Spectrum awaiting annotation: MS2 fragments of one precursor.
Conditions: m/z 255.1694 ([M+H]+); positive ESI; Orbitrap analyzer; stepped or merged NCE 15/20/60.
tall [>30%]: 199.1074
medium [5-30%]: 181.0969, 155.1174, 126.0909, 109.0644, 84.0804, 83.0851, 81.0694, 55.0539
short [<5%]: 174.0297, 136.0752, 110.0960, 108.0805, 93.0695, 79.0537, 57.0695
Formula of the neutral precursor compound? C13H22N2O3. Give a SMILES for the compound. CC(C)(C)OC(=O)N1CCC2(CCC(=O)N2)CC1.
